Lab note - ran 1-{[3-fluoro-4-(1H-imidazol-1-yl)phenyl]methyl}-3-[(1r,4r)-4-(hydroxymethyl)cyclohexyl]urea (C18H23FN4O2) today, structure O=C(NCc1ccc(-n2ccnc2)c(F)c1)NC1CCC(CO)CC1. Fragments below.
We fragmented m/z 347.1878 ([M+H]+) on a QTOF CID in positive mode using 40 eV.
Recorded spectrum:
faint: m/z 347.1888 [C18H24FN4O2+]
moderate: m/z 192.0938 [C10H11FN3+], 176.0751 [C10H9FN2+]
intense: m/z 218.0737 [C11H9FN3O+]
